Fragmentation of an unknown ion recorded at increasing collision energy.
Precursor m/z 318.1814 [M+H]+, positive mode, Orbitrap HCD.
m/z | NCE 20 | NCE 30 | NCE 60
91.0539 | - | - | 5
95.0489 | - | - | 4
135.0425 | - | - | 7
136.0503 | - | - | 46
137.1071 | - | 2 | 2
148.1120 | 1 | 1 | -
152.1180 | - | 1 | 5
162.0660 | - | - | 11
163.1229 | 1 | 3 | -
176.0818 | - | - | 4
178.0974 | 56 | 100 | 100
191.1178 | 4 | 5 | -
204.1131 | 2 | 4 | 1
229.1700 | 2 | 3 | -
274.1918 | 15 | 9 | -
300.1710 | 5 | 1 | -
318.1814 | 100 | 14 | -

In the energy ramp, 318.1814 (C17H24N3O3+) starts as the base peak and 178.0974 (C9H12N3O+) ends as it.
- What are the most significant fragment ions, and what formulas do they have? 274.1918 C16H24N3O+; 178.0974 C9H12N3O+; 162.0660 C8H8N3O+; 136.0503 C6H6N3O+
- Top-ranked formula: C17H23N3O3
- Tentative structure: CC(C)Cc1ncc(NC(=O)C2(C(=O)O)CC3(CCC3)C2)cn1
